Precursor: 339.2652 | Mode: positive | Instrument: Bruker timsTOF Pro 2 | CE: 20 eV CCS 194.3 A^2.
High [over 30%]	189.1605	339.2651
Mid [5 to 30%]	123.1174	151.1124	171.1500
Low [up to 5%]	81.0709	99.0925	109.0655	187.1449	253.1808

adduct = [M+H]+
formula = C19H34N2O3
fragments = 189.1605 C9H21N2O2+; 171.1500 C9H19N2O+; 151.1124 C10H15O+; 123.1174 C9H15+
smiles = CCOCC(O)CN1CCN(C(=O)C2C(C=C(C)C)C2(C)C)CC1
